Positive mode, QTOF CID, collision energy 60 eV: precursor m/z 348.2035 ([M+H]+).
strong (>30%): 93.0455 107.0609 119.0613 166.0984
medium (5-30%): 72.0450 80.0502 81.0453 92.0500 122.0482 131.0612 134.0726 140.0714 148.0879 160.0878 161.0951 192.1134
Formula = C17H25N5O3
Name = 1-{1-[2-(methoxymethyl)-6-methylpyrimidin-4-yl]azetidin-3-yl}-N,N-dimethyl-5-oxopyrrolidine-3-carboxamide
Smiles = COCc1nc(C)cc(N2CC(N3CC(C(=O)N(C)C)CC3=O)C2)n1
